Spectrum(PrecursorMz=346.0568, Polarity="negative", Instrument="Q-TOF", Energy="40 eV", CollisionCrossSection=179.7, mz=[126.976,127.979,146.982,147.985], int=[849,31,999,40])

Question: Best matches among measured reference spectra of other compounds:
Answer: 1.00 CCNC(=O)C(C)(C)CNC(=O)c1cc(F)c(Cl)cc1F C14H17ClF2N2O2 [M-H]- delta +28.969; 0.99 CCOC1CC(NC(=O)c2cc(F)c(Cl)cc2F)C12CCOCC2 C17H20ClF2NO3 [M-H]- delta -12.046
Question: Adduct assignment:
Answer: [M-H]-
Question: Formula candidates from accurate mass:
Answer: C17H12ClF2N3O (+1.1 ppm), C13H14FNO9 (-3.4 ppm), C12H12ClF6N3 (+4.8 ppm), C10H15F2NO10 (-6.7 ppm), C10H11F2N7O3S (+8.2 ppm); 99 CHNOPSFCl formulas within 10 ppm
Question: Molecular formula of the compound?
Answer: C17H12ClF2N3O
Question: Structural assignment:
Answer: Cn1ccnc1-c1cccc(NC(=O)c2cc(F)c(Cl)cc2F)c1
